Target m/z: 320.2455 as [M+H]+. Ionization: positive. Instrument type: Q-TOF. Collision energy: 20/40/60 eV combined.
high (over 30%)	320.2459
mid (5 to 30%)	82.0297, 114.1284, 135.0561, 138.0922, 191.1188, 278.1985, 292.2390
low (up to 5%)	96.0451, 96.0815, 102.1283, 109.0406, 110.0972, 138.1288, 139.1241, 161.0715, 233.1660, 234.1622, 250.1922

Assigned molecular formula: C17H29N5O. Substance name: ({1-[(2-tert-butyl-1,3-oxazol-4-yl)methyl]-1H-1,2,3-triazol-4-yl}methyl)bis(propan-2-yl)amine. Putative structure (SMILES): CC(C)N(Cc1cn(Cc2coc(C(C)(C)C)n2)nn1)C(C)C.
